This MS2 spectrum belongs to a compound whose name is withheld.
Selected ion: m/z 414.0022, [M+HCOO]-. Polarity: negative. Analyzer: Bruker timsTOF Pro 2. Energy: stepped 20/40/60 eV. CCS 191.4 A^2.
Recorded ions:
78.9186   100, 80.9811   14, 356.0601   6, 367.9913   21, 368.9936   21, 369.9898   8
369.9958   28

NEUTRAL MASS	369.0034
PRECURSOR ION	C16H17BrNO5S-
FRAGMENTS	80.9811 C4HS-, 78.9186 Br-
DIAGNOSTIC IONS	78.9186 = bromide
FORMULA	C15H16BrNO3S
RDBE	8
GROUPS	amide, methoxy, benzene ring, thiophene, aryl bromide
SMILES	CCOc1ccc(CNC(=O)c2csc(Br)c2)cc1OC
